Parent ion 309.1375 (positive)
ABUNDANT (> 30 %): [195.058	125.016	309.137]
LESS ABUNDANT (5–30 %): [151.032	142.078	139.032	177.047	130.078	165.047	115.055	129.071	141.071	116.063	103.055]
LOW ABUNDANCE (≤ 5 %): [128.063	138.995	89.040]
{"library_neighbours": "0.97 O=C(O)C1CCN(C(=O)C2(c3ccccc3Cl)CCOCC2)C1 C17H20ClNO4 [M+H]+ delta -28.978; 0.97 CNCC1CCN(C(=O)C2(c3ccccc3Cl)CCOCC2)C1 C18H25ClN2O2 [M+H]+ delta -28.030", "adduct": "[M+H]+", "formula": "C16H21ClN2O2", "fragments": "195.058 C11H12ClO+; 151.032 C9H8Cl+; 125.016 C7H6Cl+", "smiles": "NC1CCN(C(=O)C2(c3ccccc3Cl)CCOCC2)C1", "name": "(3R)-1-[4-(2-chlorophenyl)oxane-4-carbonyl]pyrrolidin-3-amine", "instrument": "Bruker timsTOF Pro 2", "collision_energy": "stepped 20/40/60 eV"}
